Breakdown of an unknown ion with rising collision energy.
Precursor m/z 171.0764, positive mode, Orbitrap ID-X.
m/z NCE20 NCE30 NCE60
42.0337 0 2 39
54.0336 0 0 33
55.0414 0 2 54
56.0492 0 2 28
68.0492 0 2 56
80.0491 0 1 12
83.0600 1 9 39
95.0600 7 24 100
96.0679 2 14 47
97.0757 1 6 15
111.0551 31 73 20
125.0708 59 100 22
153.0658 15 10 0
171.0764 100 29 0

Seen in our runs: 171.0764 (C7H11N2O3+) tops the low-energy scan, 95.0600 (C5H7N2+) tops the high-energy scan.
So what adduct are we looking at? [M+H]+
Formula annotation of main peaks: 153.0658 C7H9N2O2+, 125.0708 C6H9N2O+, 111.0551 C5H7N2O+, 97.0757 C5H9N2+, 96.0679 C5H8N2+, 95.0600 C5H7N2+, 83.0600 C4H7N2+, 80.0491 C5H6N+
Formula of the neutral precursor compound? C7H10N2O3
Molecule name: 2-hydroxy-3-(1-methyl-1H-pyrazol-4-yl)propanoic acid
SMILES: Cn1cc(CC(O)C(=O)O)cn1
